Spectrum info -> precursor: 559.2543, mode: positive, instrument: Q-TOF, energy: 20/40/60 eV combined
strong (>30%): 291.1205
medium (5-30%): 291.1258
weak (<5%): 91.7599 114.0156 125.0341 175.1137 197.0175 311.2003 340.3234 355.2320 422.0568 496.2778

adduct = [2M+Na]+
formula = C15H16N4O
fragments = 291.1205 C15H16N4NaO+
smiles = c1ccc2c(-c3noc(CCC4CCC4)n3)n[nH]c2c1
